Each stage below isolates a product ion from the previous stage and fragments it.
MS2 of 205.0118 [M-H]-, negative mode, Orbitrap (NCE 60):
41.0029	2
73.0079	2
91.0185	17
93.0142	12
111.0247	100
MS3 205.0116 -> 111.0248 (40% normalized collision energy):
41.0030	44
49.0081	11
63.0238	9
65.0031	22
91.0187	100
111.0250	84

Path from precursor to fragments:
C8H4F3O3- -(C2F2O2)-> C6H4FO-
- Which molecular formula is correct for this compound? C8H5F3O3
- Structural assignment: O=C(O)c1c(F)cccc1OC(F)F
- Compound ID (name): 2-(difluoromethoxy)-6-fluorobenzoic acid
